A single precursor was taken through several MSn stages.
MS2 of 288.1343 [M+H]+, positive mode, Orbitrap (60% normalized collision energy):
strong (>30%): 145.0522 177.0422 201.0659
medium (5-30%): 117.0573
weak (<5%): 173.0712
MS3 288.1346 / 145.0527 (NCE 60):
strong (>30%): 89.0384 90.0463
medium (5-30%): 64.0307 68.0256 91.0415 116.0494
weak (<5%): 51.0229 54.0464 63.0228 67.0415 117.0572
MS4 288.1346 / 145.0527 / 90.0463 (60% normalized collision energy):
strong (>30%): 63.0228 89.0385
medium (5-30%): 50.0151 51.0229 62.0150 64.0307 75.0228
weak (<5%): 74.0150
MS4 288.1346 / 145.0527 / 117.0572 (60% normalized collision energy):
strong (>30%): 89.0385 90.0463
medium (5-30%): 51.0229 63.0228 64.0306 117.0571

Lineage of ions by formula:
C15H18N3O3+, minus C6H11N2O2 gives C9H7NO+, minus C2HNO gives C7H6+
C15H18N3O3+, minus C6H11N2O2 gives C9H7NO+, minus CO gives C8H7N+
- From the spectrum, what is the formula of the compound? C15H17N3O3
- What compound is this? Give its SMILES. CC(C)NC(=O)CNC(=O)c1ccnc(-c2ccco2)c1
